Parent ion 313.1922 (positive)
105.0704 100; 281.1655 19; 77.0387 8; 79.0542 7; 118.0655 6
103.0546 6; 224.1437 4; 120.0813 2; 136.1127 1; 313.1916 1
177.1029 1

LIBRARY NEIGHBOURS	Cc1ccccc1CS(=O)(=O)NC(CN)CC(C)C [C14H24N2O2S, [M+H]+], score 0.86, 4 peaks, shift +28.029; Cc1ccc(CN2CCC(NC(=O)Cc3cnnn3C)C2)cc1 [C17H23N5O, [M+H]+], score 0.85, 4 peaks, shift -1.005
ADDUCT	[M+H]+
NEUTRAL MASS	312.1838
FORMULA	C19H24N2O2
FRAGMENTS	281.1655 C18H21N2O+, 105.0704 C8H9+, 77.0387 C6H5+
SMILES	COCc1ccccc1CNC(=O)N(C)Cc1ccccc1C
INSTRUMENT	Bruker timsTOF Pro 2
COLLISION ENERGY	20/40/60 eV combined
CCS	170.8
